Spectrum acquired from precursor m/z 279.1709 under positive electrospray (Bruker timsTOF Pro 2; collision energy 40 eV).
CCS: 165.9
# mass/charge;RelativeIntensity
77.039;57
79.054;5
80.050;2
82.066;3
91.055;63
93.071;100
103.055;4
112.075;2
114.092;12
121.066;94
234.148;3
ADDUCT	[M+H]+
NEUTRAL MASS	278.1630
FRAGMENTS	121.066 C8H9O+, 114.092 C6H12NO+, 103.055 C8H7+, 93.071 C7H9+, 91.055 C7H7+, 79.054 C6H7+, 77.039 C6H5+
DIAGNOSTIC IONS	91.055 = benzyl/tropylium; 77.039 = phenyl
FORMULA	C15H22N2O3
SMILES	COCC1(C(N)=O)CCCN1Cc1ccc(CO)cc1
